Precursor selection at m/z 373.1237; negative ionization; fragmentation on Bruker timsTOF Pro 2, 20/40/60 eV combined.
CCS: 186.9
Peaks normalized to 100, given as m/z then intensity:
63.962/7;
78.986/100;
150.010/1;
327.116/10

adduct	[M+HCOO]-
candidate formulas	C15H21FN2O3S (-0.6 ppm), C10H24N4O4S2 (+4.9 ppm), C13H20F4N2OS (+6.9 ppm), C15H16N6O3 (-8.8 ppm); 59 CHNOPSFCl formulas within 10 ppm
formula	C15H21FN2O3S
fragments	327.116 C15H20FN2O3S-; 78.986 CH3O2S-; 63.962 O2S-
smiles	C1CCN(C(=O)CNc2ccc(CS(C)(=O)=O)c(F)c2)CC1
